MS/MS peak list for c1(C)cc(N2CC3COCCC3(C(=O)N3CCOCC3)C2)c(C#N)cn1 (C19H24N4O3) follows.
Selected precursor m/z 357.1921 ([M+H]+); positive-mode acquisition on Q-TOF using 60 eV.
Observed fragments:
Large (> 30 %):
146.072 [C8H8N3+]	100.076 [C5H10NO+]
Medium (5–30 %):
212.119 [C13H14N3+]	184.088 [C11H10N3+]	198.103 [C12H12N3+]	134.072 [C7H8N3+]	119.061 [C7H7N2+]	242.130 [C14H16N3O+]	118.053 [C7H6N2+]	93.058 [C6H7N+]	197.096
Small (≤ 5 %):
185.100	133.064	210.103 [C13H12N3+]	92.050 [C6H6N+]	79.055 [C6H7+]
CCS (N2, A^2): 189.6
